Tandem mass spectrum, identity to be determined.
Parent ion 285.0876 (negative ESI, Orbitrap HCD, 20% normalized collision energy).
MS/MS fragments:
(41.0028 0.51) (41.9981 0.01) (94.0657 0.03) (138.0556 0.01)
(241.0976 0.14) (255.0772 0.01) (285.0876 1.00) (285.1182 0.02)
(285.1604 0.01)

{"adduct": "[M-H]-", "formula": "C15H14N2O4", "smiles": "O=C(O)C1CCN(C(=O)c2cc(-c3ccccc3)no2)C1"}
